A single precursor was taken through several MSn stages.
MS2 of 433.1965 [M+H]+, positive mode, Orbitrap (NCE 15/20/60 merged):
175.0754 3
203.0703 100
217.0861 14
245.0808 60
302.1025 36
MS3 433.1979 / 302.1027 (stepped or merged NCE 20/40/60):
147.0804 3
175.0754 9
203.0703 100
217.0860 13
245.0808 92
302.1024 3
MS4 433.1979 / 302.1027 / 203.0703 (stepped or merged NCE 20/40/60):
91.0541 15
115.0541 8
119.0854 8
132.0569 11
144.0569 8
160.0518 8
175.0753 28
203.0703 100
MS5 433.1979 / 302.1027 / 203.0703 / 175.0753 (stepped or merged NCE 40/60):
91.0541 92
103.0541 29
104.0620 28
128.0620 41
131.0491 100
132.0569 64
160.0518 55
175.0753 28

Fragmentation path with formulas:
C22H29N2O7+, minus C6H13NO2 gives C16H16NO5+, minus C4H5NO2 gives C12H11O3+, minus CO gives C11H11O2+
formula	C22H28N2O7
name	EiM07-28458
smiles	Cc1c(CCC(=O)NCC(=O)NC(CC(C)C)C(=O)O)c(=O)oc2c(C)c(O)ccc12
